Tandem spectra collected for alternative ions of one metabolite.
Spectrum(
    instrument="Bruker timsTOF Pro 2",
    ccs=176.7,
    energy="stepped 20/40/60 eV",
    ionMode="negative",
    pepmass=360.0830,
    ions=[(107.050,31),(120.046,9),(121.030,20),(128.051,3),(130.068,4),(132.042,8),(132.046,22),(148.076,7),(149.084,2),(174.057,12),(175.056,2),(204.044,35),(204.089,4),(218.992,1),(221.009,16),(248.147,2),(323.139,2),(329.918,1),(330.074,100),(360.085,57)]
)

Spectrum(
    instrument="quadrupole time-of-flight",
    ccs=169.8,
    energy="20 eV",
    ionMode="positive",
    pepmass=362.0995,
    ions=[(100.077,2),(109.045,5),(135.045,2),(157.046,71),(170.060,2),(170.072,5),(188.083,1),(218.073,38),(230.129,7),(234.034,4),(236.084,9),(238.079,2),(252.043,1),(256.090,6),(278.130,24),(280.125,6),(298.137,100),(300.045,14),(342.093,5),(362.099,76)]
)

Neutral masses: 361.0903 from 360.0830 as [M-H]-; 361.0922 from 362.0995 as [M+H]+.
Q: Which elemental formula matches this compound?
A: C14H17F2N3O4S
Q: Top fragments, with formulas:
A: from the [M-H]- precursor, 330.074 C13H14F2N3O3S-; 221.009 C8H7F2O3S-; 204.044 C6H10N3O3S-; 107.050 C7H7O-
Q: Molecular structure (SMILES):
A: CCCn1c(CO)nnc1S(=O)(=O)Cc1ccccc1OC(F)F
Q: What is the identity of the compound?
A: (5-{[2-(difluoromethoxy)phenyl]methanesulfonyl}-4-propyl-4H-1,2,4-triazol-3-yl)methanol
